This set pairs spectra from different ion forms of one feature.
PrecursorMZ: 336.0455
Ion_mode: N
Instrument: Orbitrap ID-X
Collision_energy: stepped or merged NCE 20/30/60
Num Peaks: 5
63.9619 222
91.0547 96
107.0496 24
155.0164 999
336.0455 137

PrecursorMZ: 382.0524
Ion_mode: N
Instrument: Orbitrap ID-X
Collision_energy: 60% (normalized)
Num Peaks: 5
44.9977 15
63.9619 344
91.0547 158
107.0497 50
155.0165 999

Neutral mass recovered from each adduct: 337.0528 from 336.0455 as [M-H]-; 337.0542 from 382.0524 as [M+HCOO]-.
1. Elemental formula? C16H16ClNO3S
2. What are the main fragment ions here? from the [M+HCOO]- precursor, 155.0165 C7H7O2S-; 91.0547 C7H7-; 63.9619 O2S-
3. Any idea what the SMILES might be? c1cc(NC(=O)CCS(=O)(=O)c2ccc(C)cc2)ccc1Cl
4. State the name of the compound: N-(4-chlorophenyl)-3-[(4-methylphenyl)sulfonyl]propanamide
